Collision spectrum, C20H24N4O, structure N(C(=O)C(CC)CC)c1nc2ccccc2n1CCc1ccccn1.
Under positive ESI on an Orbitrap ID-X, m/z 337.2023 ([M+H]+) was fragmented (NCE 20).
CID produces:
high | 106.0647,232.1446
mid | 134.0710,337.2027
